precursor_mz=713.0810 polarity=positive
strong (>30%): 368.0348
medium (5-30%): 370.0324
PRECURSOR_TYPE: [2M+Na]+. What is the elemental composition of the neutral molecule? C12H15N3O5S2. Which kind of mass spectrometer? Bruker timsTOF Pro 2. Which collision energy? 20 eV. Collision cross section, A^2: 237.1.
